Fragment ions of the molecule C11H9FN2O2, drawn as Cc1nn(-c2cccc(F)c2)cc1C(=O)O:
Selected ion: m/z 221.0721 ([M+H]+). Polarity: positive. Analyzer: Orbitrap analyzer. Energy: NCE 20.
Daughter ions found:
177.0819	113	C10H10FN2+
189.0477	112
203.0612	34	C11H8FN2O+
221.0721	999	C11H10FN2O2+
